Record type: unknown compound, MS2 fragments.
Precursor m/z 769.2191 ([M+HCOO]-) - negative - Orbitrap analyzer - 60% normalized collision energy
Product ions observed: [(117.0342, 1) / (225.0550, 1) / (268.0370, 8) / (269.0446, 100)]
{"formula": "C33H40O18", "class": "Flavonoids / Flavonoid glycosides", "smiles": "CC1OC(OCC2OC(Oc3cc(O)c4c(=O)cc(-c5ccc(O)cc5)oc4c3)C(OC3OC(C)C(O)C(O)C3O)C(O)C2O)C(O)C(O)C1O", "name": "Ligustroflavone"}
